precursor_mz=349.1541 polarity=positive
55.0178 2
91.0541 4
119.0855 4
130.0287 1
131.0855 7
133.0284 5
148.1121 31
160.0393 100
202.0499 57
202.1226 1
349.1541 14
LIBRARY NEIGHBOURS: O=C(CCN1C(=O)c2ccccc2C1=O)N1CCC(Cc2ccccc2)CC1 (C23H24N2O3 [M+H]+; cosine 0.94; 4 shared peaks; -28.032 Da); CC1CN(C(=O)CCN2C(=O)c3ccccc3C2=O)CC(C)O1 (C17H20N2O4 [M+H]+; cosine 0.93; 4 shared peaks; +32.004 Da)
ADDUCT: [M+H]+
NEUTRAL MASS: 348.1474
FORMULA: C21H20N2O3
DIAGNOSTIC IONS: 91.0541 = benzyl/tropylium
SMILES: C1c2ccccc2C(C)CN1C(=O)CCN1C(=O)c2ccccc2C1=O
INSTRUMENT: Orbitrap ID-X
COLLISION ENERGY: NCE 20/30/60 merged
